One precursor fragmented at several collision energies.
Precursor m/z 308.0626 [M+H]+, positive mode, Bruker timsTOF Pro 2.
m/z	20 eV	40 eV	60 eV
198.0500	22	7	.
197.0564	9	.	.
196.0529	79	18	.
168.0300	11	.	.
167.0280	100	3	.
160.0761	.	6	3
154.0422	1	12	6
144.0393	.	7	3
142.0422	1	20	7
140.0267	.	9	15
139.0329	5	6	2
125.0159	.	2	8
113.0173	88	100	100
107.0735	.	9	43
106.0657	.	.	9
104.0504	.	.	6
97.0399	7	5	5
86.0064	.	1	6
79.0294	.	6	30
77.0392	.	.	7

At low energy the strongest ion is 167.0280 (C7H7N2OS+), but at high energy 113.0173 (C4H5N2S+) outgrows it.
fragments: 196.0529 C10H11ClNO+, 167.0280 C7H7N2OS+, 154.0422 C8H9ClN+, 142.0422 C7H9ClN+, 140.0267 C7H7ClN+, 113.0173 C4H5N2S+, 107.0735 C7H9N+, 79.0294 C4H3N2+
formula: C14H14ClN3OS
name: N-(3-chloro-4-methylphenyl)-3-(pyrimidin-2-ylsulfanyl)propanamide
smiles: Cc1ccc(NC(=O)CCSc2ncccn2)cc1Cl
